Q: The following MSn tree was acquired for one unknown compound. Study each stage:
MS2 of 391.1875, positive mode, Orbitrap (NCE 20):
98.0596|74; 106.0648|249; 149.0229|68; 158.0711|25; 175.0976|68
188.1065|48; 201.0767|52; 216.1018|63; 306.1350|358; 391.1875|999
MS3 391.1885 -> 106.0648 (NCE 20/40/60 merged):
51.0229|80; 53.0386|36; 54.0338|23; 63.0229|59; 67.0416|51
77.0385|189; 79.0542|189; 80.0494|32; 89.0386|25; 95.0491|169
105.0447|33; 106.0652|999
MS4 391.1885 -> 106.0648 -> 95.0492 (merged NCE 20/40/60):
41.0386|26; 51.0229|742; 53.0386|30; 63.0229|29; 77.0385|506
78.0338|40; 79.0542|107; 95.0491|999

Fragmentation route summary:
C21H23N6O2+ -(C14H15N5O2)-> C7H8N+
Q: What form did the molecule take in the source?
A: [M+H]+
Q: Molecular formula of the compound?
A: C21H22N6O2
Q: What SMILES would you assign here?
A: O=C(NCc1ccc(-n2ccnc2)nc1)Nc1ccc(CN2CCCC2=O)cc1
